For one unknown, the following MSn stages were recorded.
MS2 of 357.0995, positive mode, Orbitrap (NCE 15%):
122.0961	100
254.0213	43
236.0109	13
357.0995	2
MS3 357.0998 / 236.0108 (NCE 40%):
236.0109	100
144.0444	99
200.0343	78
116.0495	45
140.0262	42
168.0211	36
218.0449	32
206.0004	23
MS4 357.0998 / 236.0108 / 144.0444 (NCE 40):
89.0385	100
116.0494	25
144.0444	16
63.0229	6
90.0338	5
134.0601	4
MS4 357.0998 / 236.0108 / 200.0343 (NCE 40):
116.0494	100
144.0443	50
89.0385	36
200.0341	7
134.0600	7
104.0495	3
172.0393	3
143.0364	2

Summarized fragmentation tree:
C19H18ClN2O3+, minus C8H11N gives C11H7ClNO3+, minus C2HClO2 gives C9H6NO+
C19H18ClN2O3+, minus C8H11N gives C11H7ClNO3+, minus ClH gives C11H6NO3+
- Adduct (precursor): [M+H]+
- what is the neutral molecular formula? C19H17ClN2O3
- Canonical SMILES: CCN(C(=O)c1c(O)c2c(Cl)cccc2n(C)c1=O)c1ccccc1
- Compound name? Laquinimod
